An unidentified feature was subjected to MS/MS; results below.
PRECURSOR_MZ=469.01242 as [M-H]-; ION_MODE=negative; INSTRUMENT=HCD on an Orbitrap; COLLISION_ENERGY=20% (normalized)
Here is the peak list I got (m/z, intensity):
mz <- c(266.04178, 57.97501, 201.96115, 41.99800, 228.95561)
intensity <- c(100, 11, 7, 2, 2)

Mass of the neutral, [M-H]- basis: 469.01242 + 1.0073 = 470.0197 Da
Allowing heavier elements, C16H19BrN6O2S2 fits at +0.6 ppm (RDBE 10).
Main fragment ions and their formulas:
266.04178 C11H12N3OS2-, loss of C5H6BrN3O
201.96115 C5H5BrN3O-, loss of C11H13N3OS2
57.97501 CNS-, loss of C15H18BrN5O2S
Fragment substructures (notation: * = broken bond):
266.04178 *C(=S)Nc1sc2c(c1C(N)=O)CCN(CC)C2
201.96115 *NC(=O)c1c(Br)cnn1C
Match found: C16H19BrN6O2S2 / CCN1CCc2c(sc(NC(=S)NC(=O)c3c(Br)cnn3C)c2C(N)=O)C1
